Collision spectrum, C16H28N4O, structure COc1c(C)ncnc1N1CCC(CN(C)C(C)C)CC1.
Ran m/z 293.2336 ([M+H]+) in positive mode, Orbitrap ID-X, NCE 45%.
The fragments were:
strong (>30%): 220.1443 [C12H18N3O+] 152.0816 [C7H10N3O+] 154.1588 [C10H20N+]
medium (5-30%): 112.1119 [C7H14N+] 86.0962 [C5H12N+] 235.1552 [C12H19N4O+] 138.0660 [C6H8N3O+] 176.0817 [C9H10N3O+] 205.1208 [C11H15N3O+] 190.0973 [C10H12N3O+] 44.0494 [C2H6N+] 110.0962 [C7H12N+]
